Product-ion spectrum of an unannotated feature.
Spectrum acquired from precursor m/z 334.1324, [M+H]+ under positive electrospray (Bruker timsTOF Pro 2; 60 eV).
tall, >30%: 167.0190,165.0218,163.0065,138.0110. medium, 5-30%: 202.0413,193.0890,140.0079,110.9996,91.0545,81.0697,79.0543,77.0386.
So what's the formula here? C17H20ClN3O2. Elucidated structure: N#Cc1ccc(Cl)cc1N1CCC(C2CCC(C(N)=O)O2)CC1.
